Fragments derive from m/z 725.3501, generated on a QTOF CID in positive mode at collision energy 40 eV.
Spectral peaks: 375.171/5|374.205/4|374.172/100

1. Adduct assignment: [2M+Na]+
2. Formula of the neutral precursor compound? C18H21N7O
